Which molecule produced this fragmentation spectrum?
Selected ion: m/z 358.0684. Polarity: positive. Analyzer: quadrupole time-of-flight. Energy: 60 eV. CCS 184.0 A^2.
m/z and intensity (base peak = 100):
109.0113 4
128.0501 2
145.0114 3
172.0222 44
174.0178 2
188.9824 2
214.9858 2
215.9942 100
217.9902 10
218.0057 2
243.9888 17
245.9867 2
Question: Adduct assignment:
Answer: [M+H]+
Question: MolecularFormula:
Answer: C17H15N3O2S2
Question: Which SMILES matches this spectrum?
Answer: O=C1CCN(C(=O)c2ccc(-c3nc4ccccc4s3)s2)CCN1
